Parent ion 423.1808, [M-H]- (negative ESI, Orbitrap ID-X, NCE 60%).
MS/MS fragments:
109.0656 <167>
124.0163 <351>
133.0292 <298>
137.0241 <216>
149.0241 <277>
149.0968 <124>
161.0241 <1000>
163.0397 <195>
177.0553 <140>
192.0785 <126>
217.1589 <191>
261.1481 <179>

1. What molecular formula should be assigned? C25H28O6
2. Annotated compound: Orientanol E
3. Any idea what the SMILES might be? C1(=O)c2c(O)c(CC=C(C)C)c(O)c(CC=C(C)C)c2OCC1c1ccc(O)cc1O
4. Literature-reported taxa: Erythrina variegata, Erythrina addisoniae
